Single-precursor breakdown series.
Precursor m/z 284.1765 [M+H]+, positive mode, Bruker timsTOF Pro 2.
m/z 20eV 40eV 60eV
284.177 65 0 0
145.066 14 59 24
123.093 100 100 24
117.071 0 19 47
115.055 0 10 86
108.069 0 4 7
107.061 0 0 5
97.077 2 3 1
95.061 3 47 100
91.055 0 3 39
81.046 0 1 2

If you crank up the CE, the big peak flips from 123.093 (C7H11N2+) to 95.061 (C5H7N2+).
formula: C17H21N3O
smiles: CCn1ccnc1C(C)NC(=O)c1ccc2c(c1)CCC2
name: N-[1-(1-ethyl-1H-imidazol-2-yl)ethyl]-2,3-dihydro-1H-indene-5-carboxamide
